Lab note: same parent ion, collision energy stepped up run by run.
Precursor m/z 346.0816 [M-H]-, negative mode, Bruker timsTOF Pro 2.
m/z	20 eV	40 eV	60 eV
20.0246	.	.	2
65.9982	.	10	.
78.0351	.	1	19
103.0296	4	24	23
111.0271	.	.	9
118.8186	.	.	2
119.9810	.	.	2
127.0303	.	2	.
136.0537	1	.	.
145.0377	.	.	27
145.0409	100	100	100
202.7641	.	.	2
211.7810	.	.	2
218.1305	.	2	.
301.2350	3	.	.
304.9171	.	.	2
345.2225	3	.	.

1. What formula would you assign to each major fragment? 145.0409 C8H5N2O-, 78.0351 C5H4N-, 65.9982 C3NO-
2. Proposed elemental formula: C17H12F3N3O2
3. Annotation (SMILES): Cc1cc(NC(=O)c2cc(-c3cccnc3)on2)cc(C(F)(F)F)c1
